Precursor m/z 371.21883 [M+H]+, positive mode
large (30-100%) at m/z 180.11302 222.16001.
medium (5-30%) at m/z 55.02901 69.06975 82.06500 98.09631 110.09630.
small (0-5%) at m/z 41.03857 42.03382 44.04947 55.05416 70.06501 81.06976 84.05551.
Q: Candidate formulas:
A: C15H31FN2O7 (+0.1 ppm), C19H26N6O2 (-0.5 ppm), C11H28ClFN10O (-1.2 ppm), C14H27ClN10 (+1.9 ppm); 26 CHNOPSFCl formulas within 5 ppm
Q: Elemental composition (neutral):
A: C19H26N6O2
Q: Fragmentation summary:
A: 222.16001 C12H20N3O+; 180.11302 C9H14N3O+; 110.09630 C7H12N+
Q: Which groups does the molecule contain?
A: tertiary amine; piperidine; imidazole
Q: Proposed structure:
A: Cc1cn2nc(OCC3CCN(Cc4nc(C(C)C)no4)CC3)ccc2n1
Q: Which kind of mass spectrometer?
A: Orbitrap ID-X, MSn scans merged into one pseudo-MS2
Q: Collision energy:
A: NCE 15/20/40/60 merged
